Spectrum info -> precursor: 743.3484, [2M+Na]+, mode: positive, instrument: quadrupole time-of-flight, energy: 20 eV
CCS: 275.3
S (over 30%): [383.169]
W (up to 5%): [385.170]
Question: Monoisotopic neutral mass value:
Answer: 360.1798
Question: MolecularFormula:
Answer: C18H24N4O4
Question: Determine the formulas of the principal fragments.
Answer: 383.169 C18H24N4NaO4+
